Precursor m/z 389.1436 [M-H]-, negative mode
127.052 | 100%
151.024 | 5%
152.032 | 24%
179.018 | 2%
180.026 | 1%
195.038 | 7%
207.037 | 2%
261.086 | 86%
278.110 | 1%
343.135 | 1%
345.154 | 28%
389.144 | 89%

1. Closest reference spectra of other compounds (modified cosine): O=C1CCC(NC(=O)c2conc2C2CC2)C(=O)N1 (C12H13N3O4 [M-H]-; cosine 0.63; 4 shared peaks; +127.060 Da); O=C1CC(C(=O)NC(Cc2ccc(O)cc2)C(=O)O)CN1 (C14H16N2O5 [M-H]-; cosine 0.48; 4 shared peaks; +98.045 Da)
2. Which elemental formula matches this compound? C19H20F2N4O3
3. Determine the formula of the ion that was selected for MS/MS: C19H19F2N4O3-
4. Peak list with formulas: 345.154 C18H19F2N4O-, 261.086 C14H11F2N2O-, 195.038 C9H5F2N2O-, 152.032 C8H4F2N-, 151.024 C8H3F2N-, 127.052 C5H7N2O2-
5. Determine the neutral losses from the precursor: CO2 (carbon dioxide) to 345.154
6. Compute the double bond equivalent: 11
7. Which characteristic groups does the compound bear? amide; secondary amine; carbamate; benzene ring; indole; piperidine; pyrrolidine
8. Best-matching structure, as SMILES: c1(F)ccc2[nH]c(C(=O)N3CCC(N4C(=O)OC5CNCC54)CC3)cc2c1F
9. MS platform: Bruker timsTOF Pro 2
10. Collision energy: 40 eV
11. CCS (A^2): 193.6
